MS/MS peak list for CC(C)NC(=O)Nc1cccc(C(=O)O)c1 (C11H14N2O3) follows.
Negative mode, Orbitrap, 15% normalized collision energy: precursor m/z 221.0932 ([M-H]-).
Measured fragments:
- Intense (>30%): 136.0399 [C7H6NO2-]
- Moderate (5-30%): 221.0926 [C11H13N2O3-] / 92.0502 [C6H6N-] / 177.1028 [C10H13N2O-]
